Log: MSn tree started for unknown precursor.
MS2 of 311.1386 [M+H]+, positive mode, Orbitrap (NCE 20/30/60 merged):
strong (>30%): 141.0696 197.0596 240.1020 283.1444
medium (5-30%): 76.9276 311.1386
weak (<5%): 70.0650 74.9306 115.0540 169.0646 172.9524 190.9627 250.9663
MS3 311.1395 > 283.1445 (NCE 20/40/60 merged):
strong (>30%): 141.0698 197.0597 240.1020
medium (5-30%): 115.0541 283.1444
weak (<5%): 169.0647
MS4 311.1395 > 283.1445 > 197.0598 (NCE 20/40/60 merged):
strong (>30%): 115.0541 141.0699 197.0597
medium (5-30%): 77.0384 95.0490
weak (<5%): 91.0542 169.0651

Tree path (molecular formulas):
C18H19N2O3+ -(CO)-> C17H19N2O2+ -(C4H10N2)-> C13H9O2+
FORMULA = C18H18N2O3
SMILES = CC1C(=O)NCCN1C(=O)c1ccc(Oc2ccccc2)cc1
